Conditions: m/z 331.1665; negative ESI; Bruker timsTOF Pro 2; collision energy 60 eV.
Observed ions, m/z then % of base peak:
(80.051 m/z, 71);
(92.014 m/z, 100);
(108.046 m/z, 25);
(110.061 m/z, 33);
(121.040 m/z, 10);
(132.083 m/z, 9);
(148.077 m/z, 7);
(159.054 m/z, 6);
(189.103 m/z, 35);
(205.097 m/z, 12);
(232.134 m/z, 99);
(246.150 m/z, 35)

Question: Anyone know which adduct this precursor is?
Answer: [M-H]-
Question: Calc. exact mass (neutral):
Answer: 332.1736
Question: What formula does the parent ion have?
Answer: C18H23N2O4-
Question: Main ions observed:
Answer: 205.097 C11H13N2O2-, 189.103 C11H13N2O-, 132.083 C9H10N-, 121.040 C6H5N2O-, 110.061 C6H8NO-, 108.046 C6H6NO-, 92.014 C5H2NO-, 80.051 C5H6N-
Question: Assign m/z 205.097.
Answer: C11H13N2O2-
Question: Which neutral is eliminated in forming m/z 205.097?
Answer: C7H10O2
Question: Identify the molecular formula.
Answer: C18H24N2O4
Question: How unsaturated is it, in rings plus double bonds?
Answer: 8
Question: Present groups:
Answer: carboxylic acid, amide, pyrrolidine
Question: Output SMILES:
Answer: C12CCCC1N(C(=O)c1ccc(C(=O)O)n1C)CC21CCOCC1
